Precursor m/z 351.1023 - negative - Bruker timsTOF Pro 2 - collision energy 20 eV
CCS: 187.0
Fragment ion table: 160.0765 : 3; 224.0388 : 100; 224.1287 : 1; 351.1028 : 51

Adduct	[M-H]-
Candidate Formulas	C16H20N2O5S (+0.8 ppm), C11H23F3N2O3S2 (-1.8 ppm), C14H17ClF4N4 (+5.1 ppm), C13H21ClF4O4 (+8.9 ppm); 101 CHNOPSFCl formulas within 10 ppm
Formula	C16H20N2O5S
Precursor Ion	C16H19N2O5S-
Groups	carboxylic acid, lactam, sulfonamide, benzene ring, pyrrolidine
Smiles	CC1CCC(C(=O)O)N1S(=O)(=O)c1ccc(N2CCCC2=O)cc1
